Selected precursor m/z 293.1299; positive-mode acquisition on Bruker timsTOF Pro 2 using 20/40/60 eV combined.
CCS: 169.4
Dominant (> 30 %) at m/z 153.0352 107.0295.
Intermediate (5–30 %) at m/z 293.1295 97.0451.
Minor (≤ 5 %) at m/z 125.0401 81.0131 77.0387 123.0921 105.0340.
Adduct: [M+H]+
Formula: C15H17FN2O3
Rdbe: 8
Smiles: C(O)c1ccc(C(=O)N2CCCC3C(=O)NCC32)cc1F
